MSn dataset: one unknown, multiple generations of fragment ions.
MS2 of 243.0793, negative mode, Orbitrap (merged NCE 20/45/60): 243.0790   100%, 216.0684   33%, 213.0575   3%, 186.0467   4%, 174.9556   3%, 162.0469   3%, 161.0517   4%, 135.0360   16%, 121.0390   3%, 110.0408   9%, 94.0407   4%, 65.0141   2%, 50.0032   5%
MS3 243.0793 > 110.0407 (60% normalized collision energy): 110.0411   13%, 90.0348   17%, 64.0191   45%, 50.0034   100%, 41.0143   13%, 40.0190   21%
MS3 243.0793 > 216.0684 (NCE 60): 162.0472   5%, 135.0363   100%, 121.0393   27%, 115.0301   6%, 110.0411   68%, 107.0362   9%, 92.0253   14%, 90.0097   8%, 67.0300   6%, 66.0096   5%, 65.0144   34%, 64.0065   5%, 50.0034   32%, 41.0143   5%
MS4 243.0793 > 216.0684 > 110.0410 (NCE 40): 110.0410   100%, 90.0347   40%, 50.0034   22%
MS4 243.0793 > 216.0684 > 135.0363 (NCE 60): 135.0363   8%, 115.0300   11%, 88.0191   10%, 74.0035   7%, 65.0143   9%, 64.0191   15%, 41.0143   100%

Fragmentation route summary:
C11H8FN6- -(C5H3N5)-> C6H5FN-
C11H8FN6- -(CHN)-> C10H7FN5- -(C4H2N4)-> C6H5FN-
{"adduct": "[M-H]-", "formula": "C11H9FN6", "smiles": "Nc1ncnc2n[nH]c(Nc3ccc(F)cc3)c12"}
